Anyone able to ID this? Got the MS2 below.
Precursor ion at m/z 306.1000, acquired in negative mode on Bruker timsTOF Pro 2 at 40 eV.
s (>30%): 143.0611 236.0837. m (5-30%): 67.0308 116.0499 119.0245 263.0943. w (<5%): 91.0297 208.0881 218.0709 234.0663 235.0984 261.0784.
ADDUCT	[M-H]-
NEUTRAL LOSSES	CHNO (isocyanic acid) to 263.0943
FORMULA	C16H13N5O2
GROUPS	amide, benzene ring, pyridine, pyrazole
SMILES	NC(=O)c1cccc(NC(=O)c2cccc(-n3cccn3)c2)n1
